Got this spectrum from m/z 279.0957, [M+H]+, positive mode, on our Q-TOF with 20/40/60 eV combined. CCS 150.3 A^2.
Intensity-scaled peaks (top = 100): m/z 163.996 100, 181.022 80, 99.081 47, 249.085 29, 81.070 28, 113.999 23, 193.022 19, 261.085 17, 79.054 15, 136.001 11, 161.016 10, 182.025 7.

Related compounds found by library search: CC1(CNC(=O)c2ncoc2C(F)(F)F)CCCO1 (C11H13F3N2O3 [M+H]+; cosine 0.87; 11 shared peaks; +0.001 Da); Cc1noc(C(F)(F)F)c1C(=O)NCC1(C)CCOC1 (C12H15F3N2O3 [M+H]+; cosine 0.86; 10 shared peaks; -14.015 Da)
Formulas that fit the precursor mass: C14H15FN2OS (-1.8 ppm), C11H13F3N2O3 (+2.1 ppm), C17H14N2S (+2.4 ppm), C7H12F2N8S (+3.8 ppm), C14H12F2N2O2 (+6.3 ppm); 33 CHNOPSFCl formulas within 10 ppm
Formula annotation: C11H13F3N2O3
Label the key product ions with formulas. 181.022 C5H4F3N2O2+; 163.996 C5HF3NO2+; 99.081 C6H11O+
Structure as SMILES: O=C(NCC1(CCO)CC1)c1ncoc1C(F)(F)F
